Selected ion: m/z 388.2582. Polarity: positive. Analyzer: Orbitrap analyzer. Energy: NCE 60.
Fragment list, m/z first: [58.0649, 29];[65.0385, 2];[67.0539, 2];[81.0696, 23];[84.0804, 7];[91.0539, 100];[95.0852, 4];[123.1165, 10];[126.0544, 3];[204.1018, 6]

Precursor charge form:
[M+H]+
Give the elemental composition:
C22H33N3O3
Identify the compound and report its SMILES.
CC1OCC(=O)N(Cc2ccccc2)C1C(=O)NC1CC(C)(C)NC(C)(C)C1
